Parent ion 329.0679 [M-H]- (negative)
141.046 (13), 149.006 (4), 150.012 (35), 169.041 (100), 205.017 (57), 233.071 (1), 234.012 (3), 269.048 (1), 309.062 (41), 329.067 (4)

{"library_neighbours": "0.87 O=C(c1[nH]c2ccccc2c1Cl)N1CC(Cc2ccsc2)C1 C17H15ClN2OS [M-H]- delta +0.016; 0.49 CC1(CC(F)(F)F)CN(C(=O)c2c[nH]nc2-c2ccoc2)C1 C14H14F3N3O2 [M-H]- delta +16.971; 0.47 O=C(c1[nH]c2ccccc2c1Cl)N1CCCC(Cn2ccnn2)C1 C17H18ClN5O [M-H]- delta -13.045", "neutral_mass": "330.0747", "formula": "C15H14ClF3N2O", "fragments": "309.062 C15H12ClF2N2O-, 205.017 C10H6ClN2O-, 169.041 C10H5N2O-, 150.012 C8H5ClN-", "name": "3-chloro-2-[3-(3,3,3-trifluoropropyl)azetidine-1-carbonyl]-1H-indole", "smiles": "O=C(c1[nH]c2ccccc2c1Cl)N1CC(CCC(F)(F)F)C1", "instrument": "Bruker timsTOF Pro 2", "collision_energy": "40 eV", "ccs": "175.0"}
